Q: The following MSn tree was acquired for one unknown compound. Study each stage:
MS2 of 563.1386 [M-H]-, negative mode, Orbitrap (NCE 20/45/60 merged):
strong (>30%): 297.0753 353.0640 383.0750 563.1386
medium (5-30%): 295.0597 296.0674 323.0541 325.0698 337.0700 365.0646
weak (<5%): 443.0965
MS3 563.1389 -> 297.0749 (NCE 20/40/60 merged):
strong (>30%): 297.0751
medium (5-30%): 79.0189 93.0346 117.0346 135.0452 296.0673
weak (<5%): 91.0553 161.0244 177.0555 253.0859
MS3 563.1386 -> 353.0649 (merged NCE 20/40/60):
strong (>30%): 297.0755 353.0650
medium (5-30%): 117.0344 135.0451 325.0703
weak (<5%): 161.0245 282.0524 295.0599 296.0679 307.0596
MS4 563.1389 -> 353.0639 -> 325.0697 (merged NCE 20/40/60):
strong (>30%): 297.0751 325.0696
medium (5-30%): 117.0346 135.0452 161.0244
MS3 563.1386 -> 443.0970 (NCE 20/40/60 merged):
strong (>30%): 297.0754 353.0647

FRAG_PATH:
C26H27O14- -(C9H14O9)-> C17H13O5-
C26H27O14- -(C7H14O7)-> C19H13O7- -(CO)-> C18H13O6-
C26H27O14- -(C4H8O4)-> C22H19O10-
Q: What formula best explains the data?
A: C26H28O14
Q: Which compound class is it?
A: Flavonoids / Flavonoid glycosides
Q: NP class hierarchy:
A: Shikimates and Phenylpropanoids > Flavonoids
Q: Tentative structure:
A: O1C(CO)C(O)C(O)C(O)C1c1c(O)c(C2OCC(O)C(O)C2O)c2oc(-c3ccc(O)cc3)cc(=O)c2c1O
Q: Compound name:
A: Schaftoside
Q: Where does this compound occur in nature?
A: Passiflora incarnata, Vitex polygama, Vitex lucens, among others
